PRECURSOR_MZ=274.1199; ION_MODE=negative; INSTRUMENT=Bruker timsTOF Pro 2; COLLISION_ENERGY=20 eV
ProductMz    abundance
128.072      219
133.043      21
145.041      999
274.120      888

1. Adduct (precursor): [M-H]-
2. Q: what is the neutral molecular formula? C14H17N3O3
3. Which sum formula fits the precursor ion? C14H16N3O3-
4. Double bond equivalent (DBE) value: 8
5. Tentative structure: C(NC(=O)C1CCOC1C)c1ccc2[nH]c(=O)[nH]c2c1
